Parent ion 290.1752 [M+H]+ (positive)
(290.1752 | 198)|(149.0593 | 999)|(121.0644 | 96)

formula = C17H23NO3
fragments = 149.0593 C9H9O2+, 121.0644 C8H9O+
smiles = CCOc1ccccc1C(=O)N1CCOC2CCCCC21
instrument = Orbitrap ID-X
collision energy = 20% (normalized)
